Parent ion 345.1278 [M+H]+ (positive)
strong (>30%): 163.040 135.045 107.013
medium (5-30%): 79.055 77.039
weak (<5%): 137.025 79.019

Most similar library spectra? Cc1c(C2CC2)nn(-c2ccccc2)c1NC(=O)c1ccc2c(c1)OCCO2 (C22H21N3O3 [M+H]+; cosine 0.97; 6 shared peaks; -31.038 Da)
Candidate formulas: C15H21FN2O4S (-0.2 ppm), C18H17F5O (+1.6 ppm), C18H20N2O3S (+3.1 ppm); 79 CHNOPSFCl formulas within 10 ppm
From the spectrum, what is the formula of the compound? C18H20N2O3S
Identify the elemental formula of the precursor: C18H21N2O3S+
Annotated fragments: 163.040 C9H7O3+, 135.045 C8H7O2+, 107.013 C6H3O2+, 79.055 C6H7+, 77.039 C6H5+
Product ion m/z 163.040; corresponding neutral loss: C9H14N2S
What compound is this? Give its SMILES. Cc1csc(C2CCCCN2C(=O)c2ccc3c(c2)OCCO3)n1
Instrument: Bruker timsTOF Pro 2
Collision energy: 60 eV
Collision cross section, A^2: 180.1
